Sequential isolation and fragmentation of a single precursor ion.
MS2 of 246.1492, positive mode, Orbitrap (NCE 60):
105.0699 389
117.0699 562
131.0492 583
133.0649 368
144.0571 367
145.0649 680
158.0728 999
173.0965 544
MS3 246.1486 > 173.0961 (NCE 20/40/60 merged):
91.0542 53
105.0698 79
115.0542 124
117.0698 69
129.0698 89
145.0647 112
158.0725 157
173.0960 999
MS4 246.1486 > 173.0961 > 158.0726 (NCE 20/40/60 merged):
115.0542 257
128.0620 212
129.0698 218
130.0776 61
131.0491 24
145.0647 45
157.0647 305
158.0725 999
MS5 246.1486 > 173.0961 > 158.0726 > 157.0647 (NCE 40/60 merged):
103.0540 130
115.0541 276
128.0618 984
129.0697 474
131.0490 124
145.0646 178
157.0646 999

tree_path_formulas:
C15H20NO2+ -(C3H7NO)-> C12H13O+ -(CH3)-> C11H10O+ -(H)-> C11H9O+
- State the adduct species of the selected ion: [M+H]+
- Neutral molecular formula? C15H19NO2
- So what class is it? Organoheterocyclic compounds > Coumarans
- SMILES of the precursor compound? C(NC(=O)CC)C1CC1c1cccc2c1CCO2
- Name: Tasimelteon
